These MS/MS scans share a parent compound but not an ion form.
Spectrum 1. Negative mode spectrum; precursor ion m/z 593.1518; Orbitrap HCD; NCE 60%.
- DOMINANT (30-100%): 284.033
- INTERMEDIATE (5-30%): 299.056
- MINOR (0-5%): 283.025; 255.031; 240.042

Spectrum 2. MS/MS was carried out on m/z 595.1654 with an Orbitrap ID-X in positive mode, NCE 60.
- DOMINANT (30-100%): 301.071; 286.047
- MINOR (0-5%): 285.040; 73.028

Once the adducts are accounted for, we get 594.1591 from 593.1518 as [M-H]-; 594.1581 from 595.1654 as [M+H]+.
Formula: C27H30O15. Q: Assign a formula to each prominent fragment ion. from the [M-H]- precursor, 299.056 C16H11O6-; 284.033 C15H8O6-; 283.025 C15H7O6-; 240.042 C14H8O4-. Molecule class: Phenylpropanoids and polyketides > Isoflavonoids. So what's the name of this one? Tectorigenin 7-O-xylosylglucoside. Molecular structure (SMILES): COc1c(OC2OC(COC3OCC(O)C(O)C3O)C(O)C(O)C2O)cc2occ(-c3ccc(O)cc3)c(=O)c2c1O. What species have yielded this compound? Pueraria montana.
